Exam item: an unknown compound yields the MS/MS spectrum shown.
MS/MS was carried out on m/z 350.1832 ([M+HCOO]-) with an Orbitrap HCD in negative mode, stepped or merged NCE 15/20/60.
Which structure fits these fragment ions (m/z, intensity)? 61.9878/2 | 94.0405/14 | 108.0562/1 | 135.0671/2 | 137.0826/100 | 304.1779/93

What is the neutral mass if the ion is [M+HCOO]-? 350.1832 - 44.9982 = 305.1850 Da.
Formula: C15H23N5O2, -0.6 ppm, RDBE 7 (one of 6 candidates at 5 ppm).
Which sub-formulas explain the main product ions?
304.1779 C15H22N5O2-, loss of formic acid from the adduct (CH2O2)
137.0826 C6H9N4-, loss of C10H15NO4
94.0405 C4H4N3-, loss of C12H20N2O4
Substructure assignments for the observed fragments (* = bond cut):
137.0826 *N1CCC(c2ncn[nH]2)C1
The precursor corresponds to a C15H23N5O2 species with structure CC(=O)NC1(C(=O)N2CCC(c3ncn[nH]3)C2)CCCCC1.
